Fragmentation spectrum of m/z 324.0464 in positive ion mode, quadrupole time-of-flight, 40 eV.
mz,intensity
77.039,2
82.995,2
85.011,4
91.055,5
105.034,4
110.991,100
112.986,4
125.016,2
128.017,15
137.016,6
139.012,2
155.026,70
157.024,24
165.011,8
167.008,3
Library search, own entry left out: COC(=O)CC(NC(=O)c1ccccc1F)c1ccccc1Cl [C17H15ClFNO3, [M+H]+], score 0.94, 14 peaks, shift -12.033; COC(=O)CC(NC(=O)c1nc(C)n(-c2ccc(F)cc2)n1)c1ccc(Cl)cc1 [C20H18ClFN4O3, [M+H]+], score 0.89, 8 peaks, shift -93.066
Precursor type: [M+H]+
What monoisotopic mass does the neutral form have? 323.0383
Formulas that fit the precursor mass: C15H14ClNO3S (+2.6 ppm), C7H10ClF4N5O3 (-5.3 ppm), C16H7ClFN5 (+5.3 ppm), C11H10N5O5P (-8.8 ppm); 88 CHNOPSFCl formulas within 10 ppm
Which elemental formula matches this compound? C15H14ClNO3S
What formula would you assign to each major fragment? 155.026 C8H8ClO+; 128.017 C5H6NOS+; 110.991 C5H3OS+
Are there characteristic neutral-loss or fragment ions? 91.055 = benzyl/tropylium
Anyone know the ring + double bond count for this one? 9
Elucidated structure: COC(=O)CC(NC(=O)c1cccs1)c1ccccc1Cl
